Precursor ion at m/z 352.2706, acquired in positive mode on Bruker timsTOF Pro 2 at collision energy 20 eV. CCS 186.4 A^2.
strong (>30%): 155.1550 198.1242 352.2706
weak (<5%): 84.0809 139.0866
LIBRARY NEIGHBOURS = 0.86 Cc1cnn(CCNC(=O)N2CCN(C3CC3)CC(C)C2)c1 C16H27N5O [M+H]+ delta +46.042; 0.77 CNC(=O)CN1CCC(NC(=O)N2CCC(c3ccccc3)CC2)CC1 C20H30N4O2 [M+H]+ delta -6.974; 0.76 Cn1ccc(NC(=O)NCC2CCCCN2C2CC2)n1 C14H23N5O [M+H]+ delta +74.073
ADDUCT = [M+H]+
FORMULA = C18H33N5O2
PRECURSOR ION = C18H34N5O2+
DIAGNOSTIC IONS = 84.0809 = tetrahydropyridinium (piperidine type)
RDBE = 5
GROUPS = amide, tertiary amine, urea, piperidine, pyrrolidine
NAME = N-{1-[(methylcarbamoyl)methyl]piperidin-4-yl}-3-(pyrrolidin-1-yl)piperidine-1-carboxamide
SMILES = CNC(=O)CN1CCC(NC(=O)N2CCCC(N3CCCC3)C2)CC1
